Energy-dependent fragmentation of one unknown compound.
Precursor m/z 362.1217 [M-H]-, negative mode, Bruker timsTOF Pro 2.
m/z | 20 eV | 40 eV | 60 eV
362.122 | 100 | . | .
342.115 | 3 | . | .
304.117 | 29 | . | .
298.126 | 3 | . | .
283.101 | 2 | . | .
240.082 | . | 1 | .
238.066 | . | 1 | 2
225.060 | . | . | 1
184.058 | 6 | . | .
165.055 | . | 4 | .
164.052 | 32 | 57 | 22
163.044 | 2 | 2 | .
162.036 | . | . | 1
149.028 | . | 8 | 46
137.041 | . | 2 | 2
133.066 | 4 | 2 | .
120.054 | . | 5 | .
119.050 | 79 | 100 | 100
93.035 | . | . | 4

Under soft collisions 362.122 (C19H18F2NO4-) leads; under hard collisions 119.050 (C8H7O-) leads.
1. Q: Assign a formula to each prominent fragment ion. 304.117 C17H16F2NO2-, 164.052 C9H7FNO-, 149.028 C8H4FNO-, 119.050 C8H7O-
2. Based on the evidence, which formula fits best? C19H19F2NO4
3. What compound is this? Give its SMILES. CC(NC(=O)C(C)c1c(F)cccc1F)c1ccc(OCC(=O)O)cc1
